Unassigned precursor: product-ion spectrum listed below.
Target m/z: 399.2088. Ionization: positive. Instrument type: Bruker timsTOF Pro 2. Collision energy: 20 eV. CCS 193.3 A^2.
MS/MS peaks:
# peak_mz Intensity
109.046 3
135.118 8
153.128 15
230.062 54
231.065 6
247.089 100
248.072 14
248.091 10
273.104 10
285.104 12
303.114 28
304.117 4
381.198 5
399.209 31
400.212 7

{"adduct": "[M+H]+", "formula": "C23H27FN2O3", "smiles": "C1(NC(=O)c2cccnc2OCc2ccccc2F)CCOC2(CCCCC2)C1"}
